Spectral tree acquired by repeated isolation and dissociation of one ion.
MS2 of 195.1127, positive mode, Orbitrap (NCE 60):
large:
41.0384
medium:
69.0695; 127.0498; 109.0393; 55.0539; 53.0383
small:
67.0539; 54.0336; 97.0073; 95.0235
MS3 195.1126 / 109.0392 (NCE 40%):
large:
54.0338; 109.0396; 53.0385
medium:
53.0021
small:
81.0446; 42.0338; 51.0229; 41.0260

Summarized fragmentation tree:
C10H15N2O2+, minus C5H10O gives C5H5N2O+
ADDUCT: [M+H]+
FORMULA: C10H14N2O2
SMILES: Cc1cc(C(=O)O)nn1C(C)C1CC1
NAME: 1-(1-cyclopropylethyl)-5-methyl-1H-pyrazole-3-carboxylic acid
